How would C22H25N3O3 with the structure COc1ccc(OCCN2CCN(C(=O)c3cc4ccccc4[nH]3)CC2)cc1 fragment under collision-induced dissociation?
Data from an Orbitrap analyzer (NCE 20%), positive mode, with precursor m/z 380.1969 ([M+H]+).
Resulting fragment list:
380.197|27 (C22H26N3O3+)
263.139|6 (C14H19N2O3+)
256.145|3 (C15H18N3O+)
237.160|100 (C13H21N2O2+)
235.145|3 (C13H19N2O2+)
187.087|4 (C11H11N2O+)
144.044|15 (C9H6NO+)
